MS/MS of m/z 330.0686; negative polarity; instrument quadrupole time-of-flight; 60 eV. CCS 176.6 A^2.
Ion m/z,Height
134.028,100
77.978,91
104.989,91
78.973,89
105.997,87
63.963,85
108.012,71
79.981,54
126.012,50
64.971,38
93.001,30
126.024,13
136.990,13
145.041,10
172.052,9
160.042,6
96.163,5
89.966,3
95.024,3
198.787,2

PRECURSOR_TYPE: [M-H]-
Neutral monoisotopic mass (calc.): 331.0757
How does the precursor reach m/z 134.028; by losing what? C9H9ClN2O
Formula: C13H18ClN3O3S
Rings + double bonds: 6
Title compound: N-[1-(3-chloropyridine-4-carbonyl)piperidin-4-yl]ethane-1-sulfonamide
Elucidated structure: CCS(=O)(=O)NC1CCN(C(=O)c2ccncc2Cl)CC1
